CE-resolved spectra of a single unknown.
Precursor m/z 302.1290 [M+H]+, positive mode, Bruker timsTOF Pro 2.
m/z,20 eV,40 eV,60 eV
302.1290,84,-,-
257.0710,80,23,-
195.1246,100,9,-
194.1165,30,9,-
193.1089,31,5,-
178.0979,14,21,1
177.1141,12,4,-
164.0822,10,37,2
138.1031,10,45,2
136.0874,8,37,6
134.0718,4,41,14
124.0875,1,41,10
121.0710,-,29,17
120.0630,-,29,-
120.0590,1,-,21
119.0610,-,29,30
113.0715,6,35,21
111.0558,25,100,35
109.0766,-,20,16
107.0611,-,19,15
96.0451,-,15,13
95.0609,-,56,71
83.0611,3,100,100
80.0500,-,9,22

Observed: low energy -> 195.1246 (C9H15N4O+) base peak; high energy -> 83.0611 (C4H7N2+) base peak.
{"fragments": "257.0710 C9H13N4O3S+; 195.1246 C9H15N4O+; 193.1089 C9H13N4O+; 178.0979 C9H12N3O+; 177.1141 C9H13N4+; 164.0822 C8H10N3O+; 138.1031 C7H12N3+; 136.0874 C7H10N3+", "formula": "C11H19N5O3S", "smiles": "CCNS(=O)(=O)NC1CC(=O)N(C)C1c1ccnn1C"}
